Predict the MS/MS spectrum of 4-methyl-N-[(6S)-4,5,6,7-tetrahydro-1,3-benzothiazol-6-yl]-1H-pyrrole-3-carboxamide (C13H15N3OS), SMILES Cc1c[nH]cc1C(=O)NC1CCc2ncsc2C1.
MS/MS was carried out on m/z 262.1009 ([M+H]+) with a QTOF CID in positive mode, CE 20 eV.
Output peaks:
82.065	30
108.045	36
111.027	3
125.071	12
138.038	100
140.034	5
181.044	11
262.102	96
Collision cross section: 161.1
